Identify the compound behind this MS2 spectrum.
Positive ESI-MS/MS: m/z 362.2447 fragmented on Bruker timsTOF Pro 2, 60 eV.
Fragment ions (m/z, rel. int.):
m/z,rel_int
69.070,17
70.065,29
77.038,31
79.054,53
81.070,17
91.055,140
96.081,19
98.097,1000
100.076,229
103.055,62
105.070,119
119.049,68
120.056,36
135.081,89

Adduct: [M+H]+
Neutral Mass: 361.2365
Precursor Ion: C20H32N3O3+
Fragments: 135.081 C9H11O+; 119.049 C8H7O+; 105.070 C8H9+; 103.055 C8H7+; 100.076 C5H10NO+; 98.097 C6H12N+; 91.055 C7H7+; 79.054 C6H7+
Diagnostic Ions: 100.076 = methylene-morpholinium; 91.055 = benzyl/tropylium; 77.038 = phenyl
Formula: C20H31N3O3
Rdbe: 7
Groups: methoxy; tertiary amine; urea; benzene ring; piperidine; morpholine
Smiles: COCc1ccc(CNC(=O)N2CCC(CN3CCOCC3)CC2)cc1
